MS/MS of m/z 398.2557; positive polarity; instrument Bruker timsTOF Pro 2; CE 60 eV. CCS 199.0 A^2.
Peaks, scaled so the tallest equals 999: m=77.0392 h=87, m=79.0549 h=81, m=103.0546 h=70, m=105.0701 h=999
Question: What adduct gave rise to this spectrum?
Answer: [M+H]+
Question: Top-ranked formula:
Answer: C22H31N5O2
Question: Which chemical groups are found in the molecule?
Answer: tertiary amine; urea; benzene ring; piperidine
Question: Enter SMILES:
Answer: Cc1noc(C2CCN(C(=O)NC3CCN(Cc4ccccc4C)CC3)CC2)n1
